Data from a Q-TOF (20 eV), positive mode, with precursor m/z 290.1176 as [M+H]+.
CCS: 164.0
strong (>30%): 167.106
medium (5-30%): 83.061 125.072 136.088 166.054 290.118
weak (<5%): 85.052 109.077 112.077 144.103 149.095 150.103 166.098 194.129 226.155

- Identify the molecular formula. C11H19N3O4S
- Which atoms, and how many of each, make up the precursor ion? C11H20N3O4S+
- Assigned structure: COCCS(=O)(=O)N1CCOC(c2cnn(C)c2)C1
